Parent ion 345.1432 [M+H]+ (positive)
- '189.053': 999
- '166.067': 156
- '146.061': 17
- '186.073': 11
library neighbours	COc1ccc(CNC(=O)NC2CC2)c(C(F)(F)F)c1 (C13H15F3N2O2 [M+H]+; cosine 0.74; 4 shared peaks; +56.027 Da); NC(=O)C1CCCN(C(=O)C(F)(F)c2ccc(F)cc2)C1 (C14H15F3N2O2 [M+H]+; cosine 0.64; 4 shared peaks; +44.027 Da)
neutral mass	344.1348
formula	C16H19F3N2O3
smiles	COc1ccc(CNC(=O)NC2CC3CCC2O3)c(C(F)(F)F)c1
name	1-{[4-methoxy-2-(trifluoromethyl)phenyl]methyl}-3-[(1S,2R,4R)-7-oxabicyclo[2.2.1]heptan-2-yl]urea
instrument	Bruker timsTOF Pro 2
collision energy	40 eV
ccs	175.3
